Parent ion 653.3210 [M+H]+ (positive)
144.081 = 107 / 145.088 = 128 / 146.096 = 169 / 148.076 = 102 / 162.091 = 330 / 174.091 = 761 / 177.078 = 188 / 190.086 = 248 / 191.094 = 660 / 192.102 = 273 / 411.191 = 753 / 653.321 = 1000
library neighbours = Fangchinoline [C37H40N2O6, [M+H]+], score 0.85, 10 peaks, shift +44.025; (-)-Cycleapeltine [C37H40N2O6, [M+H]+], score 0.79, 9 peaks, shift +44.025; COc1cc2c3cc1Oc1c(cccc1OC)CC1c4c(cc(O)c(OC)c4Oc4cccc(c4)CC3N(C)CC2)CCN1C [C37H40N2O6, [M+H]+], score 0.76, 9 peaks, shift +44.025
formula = C39H44N2O7
smiles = COc1ccc2cc1Oc1ccc(cc1)CC1c3cc(c(OC)cc3CCN1C)Oc1c(OC)c(OC)c(OC)c3c1C(C2)N(C)CC3
name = Hernandezine
instrument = Orbitrap ID-X, MSn scans merged into one pseudo-MS2
collision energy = stepped or merged NCE 20/40/45/60
